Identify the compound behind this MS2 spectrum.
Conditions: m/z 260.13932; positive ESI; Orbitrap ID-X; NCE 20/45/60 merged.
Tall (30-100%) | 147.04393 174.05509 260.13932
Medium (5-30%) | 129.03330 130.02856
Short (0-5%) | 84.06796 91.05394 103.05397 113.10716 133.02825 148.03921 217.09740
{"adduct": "[M+H]+", "neutral_mass": "259.1321", "precursor_ion": "C14H18N3O2+", "fragments": "174.05509 C10H8NO2+, 130.02856 C8H4NO+, 129.03330 C9H5O+", "formula": "C14H17N3O2", "rdbe": "8", "groups": "imide, secondary amine, tertiary amine, benzene ring, piperazine", "smiles": "O=C1c2ccccc2C(=O)N1CCN1CCNCC1"}
